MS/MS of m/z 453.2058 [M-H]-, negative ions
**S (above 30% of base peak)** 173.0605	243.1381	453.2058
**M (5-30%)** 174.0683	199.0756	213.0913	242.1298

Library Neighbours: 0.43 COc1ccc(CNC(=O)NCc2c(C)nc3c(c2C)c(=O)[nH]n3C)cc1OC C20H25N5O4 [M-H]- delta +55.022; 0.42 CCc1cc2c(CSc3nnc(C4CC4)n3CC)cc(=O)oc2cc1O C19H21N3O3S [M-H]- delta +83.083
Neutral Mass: 454.2144
Formula: C30H30O4
Fragments: 243.1381 C16H19O2-, 242.1298 C16H18O2-, 213.0913 C14H13O2-, 174.0683 C11H10O2-, 173.0605 C11H9O2-
Class: Benzenoids > Benzene and substituted derivatives > Biphenyls and derivatives
Smiles: C1(C2CCCC2)Cc2cc(OCc3cccc(-c4ccc(C(=O)O)cc4)c3)c(C)c(C)c2C1=O
Name: Biphenylindanone A
Instrument: Orbitrap ID-X, MSn scans merged into one pseudo-MS2
Collision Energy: merged NCE 20/40/45/60
